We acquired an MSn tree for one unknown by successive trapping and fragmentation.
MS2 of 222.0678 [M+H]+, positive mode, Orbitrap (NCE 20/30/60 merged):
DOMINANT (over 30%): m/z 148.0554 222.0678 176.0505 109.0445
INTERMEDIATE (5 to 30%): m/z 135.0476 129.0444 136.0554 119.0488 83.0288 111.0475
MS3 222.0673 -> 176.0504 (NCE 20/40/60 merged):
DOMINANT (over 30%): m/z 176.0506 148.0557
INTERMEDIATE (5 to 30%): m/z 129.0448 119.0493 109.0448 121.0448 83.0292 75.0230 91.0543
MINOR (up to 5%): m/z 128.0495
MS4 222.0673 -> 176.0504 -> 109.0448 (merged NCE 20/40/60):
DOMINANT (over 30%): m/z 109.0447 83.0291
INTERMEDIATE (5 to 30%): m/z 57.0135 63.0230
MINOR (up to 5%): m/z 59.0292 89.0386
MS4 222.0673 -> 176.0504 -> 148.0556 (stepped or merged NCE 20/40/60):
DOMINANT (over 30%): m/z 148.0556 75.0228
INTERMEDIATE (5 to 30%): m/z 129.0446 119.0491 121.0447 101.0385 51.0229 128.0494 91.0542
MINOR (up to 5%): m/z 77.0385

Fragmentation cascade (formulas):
C10H9FN3O2+ -(H2N2O)-> C10H7FNO+ -(C3HNO)-> C7H6F+
C10H9FN3O2+ -(H2N2O)-> C10H7FNO+ -(CO)-> C9H7FN+
Question: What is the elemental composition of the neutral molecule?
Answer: C10H8FN3O2
Question: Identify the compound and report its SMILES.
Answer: Cc1cc(F)cc(-n2cc(C(=O)O)nn2)c1
